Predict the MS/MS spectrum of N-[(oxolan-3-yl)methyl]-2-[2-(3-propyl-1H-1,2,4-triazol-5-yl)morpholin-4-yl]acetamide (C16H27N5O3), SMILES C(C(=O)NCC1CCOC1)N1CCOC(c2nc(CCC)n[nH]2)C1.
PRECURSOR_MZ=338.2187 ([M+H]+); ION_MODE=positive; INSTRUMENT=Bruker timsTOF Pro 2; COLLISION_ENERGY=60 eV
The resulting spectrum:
strong (>30%): 138.1032
medium (5-30%): 98.0603 109.0637 181.1462 84.0446 96.0562 126.1025
weak (<5%): 74.0601 165.1146 179.1292 72.0445 70.0648
Ion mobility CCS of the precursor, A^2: 183.8
